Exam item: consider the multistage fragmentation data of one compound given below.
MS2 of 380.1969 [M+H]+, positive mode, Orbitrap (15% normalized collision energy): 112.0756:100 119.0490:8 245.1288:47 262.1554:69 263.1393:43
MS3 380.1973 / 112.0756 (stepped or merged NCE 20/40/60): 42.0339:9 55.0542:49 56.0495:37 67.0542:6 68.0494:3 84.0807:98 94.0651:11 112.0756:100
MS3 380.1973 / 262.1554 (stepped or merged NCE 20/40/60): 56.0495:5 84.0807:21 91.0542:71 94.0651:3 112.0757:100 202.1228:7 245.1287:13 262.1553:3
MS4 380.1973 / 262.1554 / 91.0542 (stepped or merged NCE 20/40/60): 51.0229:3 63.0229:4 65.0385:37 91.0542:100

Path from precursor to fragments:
C22H26N3O3+, minus C16H16N2O2 gives C6H10NO+
C22H26N3O3+, minus C8H6O gives C14H20N3O2+, minus C7H13N3O2 gives C7H7+
Formula	C22H25N3O3
Smiles	O=C(NCc1ccccc1)C1CCN(C(=O)NC2COc3ccccc32)CC1
Name	N4-benzyl-N1-(2,3-dihydro-1-benzofuran-3-yl)piperidine-1,4-dicarboxamide
